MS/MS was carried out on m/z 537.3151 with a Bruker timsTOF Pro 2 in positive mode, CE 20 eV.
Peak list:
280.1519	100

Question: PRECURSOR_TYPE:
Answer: [2M+Na]+
Question: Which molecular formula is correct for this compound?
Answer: C13H23NO4
